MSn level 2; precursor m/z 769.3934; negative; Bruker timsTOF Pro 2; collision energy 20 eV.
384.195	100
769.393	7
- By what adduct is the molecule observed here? [2M-H]-
- Top-ranked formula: C21H27N3O4
- Elemental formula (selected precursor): C42H53N6O8-
